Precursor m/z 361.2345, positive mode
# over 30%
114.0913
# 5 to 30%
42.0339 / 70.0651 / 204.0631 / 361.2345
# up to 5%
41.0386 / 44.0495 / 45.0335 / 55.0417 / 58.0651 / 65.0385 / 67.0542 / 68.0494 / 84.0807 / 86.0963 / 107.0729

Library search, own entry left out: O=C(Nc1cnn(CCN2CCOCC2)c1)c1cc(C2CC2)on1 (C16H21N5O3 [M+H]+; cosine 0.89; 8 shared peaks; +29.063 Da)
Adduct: [M+H]+
Proposed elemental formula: C18H28N6O2
State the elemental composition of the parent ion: C18H29N6O2+
Record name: 3-tert-butyl-1-methyl-N-{1-[2-(morpholin-4-yl)ethyl]-1H-pyrazol-4-yl}-1H-pyrazole-4-carboxamide
Assigned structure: Cn1cc(C(=O)Nc2cnn(CCN3CCOCC3)c2)c(C(C)(C)C)n1
MS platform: Orbitrap ID-X, MSn scans merged into one pseudo-MS2
Which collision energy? merged NCE 20/30/40/60
